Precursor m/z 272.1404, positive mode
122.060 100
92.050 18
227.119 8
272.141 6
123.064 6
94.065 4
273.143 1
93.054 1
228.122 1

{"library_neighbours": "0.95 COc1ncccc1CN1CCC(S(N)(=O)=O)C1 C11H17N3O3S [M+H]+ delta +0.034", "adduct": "[M+H]+", "formula": "C15H17N3O2", "precursor_ion": "C15H18N3O2+", "fragments": "227.119 C14H15N2O+, 122.060 C7H8NO+, 94.065 C6H8N+, 92.050 C6H6N+", "smiles": "COc1ncccc1CNC(C(N)=O)c1ccccc1", "instrument": "Bruker timsTOF Pro 2", "collision_energy": "20 eV", "ccs": "160.3"}
